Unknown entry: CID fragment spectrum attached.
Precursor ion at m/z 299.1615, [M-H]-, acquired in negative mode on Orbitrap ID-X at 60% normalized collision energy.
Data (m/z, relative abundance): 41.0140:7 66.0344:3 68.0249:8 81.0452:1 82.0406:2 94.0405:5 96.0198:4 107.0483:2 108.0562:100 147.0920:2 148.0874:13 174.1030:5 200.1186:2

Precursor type [M-H]-; M(neutral) = 299.1615 + 1.0073 = 300.1688 Da.
Only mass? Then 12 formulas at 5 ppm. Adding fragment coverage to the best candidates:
C10H20F4N6 +0.7 ppm, 16%
C14H24N2O5 +0.8 ppm, 9%
C15H20N6O -3.6 ppm, 100%
C8H25N6O4P +4.3 ppm, 10%
C7H22ClFN10 -4.6 ppm, 19%
Record: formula C15H20N6O; mass accuracy -3.6 ppm; RDBE 9; chosen by fragment support.
Fragment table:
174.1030 C10H12N3-, loss of C5H7N3O
148.0874 C8H10N3-, loss of C7H9N3O
108.0562 C5H6N3-, loss of C10H13N3O
94.0405 C4H4N3-, loss of C11H15N3O
68.0249 C2H2N3-, loss of C13H17N3O
For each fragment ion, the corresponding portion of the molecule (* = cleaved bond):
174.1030 *C(*)CNc1cc(C)nc(C2CC2)n1
148.0874 *Nc1cc(C)nc(C2CC2)n1
94.0405 *CC(*)c1ncn[nH]1
68.0249 *c1ncn[nH]1
Compound: Cc1cc(NCC2CCC(c3ncn[nH]3)O2)nc(C2CC2)n1; Formula: C15H20N6O
